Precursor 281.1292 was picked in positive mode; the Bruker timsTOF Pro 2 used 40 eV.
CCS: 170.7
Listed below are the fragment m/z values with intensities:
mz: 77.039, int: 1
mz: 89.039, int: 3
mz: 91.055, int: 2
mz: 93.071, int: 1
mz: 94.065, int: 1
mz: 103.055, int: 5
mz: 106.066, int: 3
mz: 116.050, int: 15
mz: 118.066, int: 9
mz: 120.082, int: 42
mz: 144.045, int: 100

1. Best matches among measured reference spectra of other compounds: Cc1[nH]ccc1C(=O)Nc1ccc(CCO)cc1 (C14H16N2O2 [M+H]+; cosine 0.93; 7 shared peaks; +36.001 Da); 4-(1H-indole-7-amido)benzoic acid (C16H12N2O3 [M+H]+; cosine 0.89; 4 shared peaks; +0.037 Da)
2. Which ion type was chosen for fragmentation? [M+H]+
3. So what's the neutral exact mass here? 280.1212
4. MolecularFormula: C17H16N2O2
5. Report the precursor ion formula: C17H17N2O2+
6. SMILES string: O=C(Nc1ccc(CCO)cc1)c1c[nH]c2ccccc12
